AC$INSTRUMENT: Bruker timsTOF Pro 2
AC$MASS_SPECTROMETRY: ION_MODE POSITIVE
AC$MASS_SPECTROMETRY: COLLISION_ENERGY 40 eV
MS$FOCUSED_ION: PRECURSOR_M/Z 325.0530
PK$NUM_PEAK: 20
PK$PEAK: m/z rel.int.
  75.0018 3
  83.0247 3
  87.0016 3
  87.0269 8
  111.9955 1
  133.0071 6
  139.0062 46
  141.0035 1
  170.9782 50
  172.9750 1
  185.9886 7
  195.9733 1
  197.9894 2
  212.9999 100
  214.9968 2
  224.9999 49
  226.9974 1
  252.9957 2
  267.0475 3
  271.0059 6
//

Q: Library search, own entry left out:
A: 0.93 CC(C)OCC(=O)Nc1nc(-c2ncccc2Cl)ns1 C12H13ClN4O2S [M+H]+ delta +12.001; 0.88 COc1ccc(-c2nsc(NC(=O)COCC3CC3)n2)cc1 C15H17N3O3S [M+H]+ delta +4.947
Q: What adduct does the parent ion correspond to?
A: [M+H]+
Q: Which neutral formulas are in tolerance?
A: C13H13ClN4O2S (+2.9 ppm), C10H19ClF2O3S2 (+7.7 ppm), C8H11ClF2N8S (-8.3 ppm); 103 CHNOPSFCl formulas within 10 ppm
Q: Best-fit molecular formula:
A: C13H13ClN4O2S
Q: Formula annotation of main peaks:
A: 271.0059 C9H8ClN4O2S+, 224.9999 C8H6ClN4S+, 212.9999 C7H6ClN4S+
Q: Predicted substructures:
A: amide, pyridine, aryl chloride
Q: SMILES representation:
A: c1ccc(Cl)c(-c2nsc(NC(=O)COCC3CC3)n2)n1
Q: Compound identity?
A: N-[3-(3-chloropyridin-2-yl)-1,2,4-thiadiazol-5-yl]-2-(cyclopropylmethoxy)acetamide
